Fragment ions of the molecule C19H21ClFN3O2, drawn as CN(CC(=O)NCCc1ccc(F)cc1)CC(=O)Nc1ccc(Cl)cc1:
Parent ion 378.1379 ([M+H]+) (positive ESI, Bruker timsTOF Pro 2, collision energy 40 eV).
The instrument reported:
(223.125, 17)
(211.064, 7) <C10H12ClN2O+>
(173.060, 2)
(152.088, 100) <C9H11FN+>
(140.027, 28)
(123.061, 53) <C8H8F+>
(103.055, 2) <C8H7+>
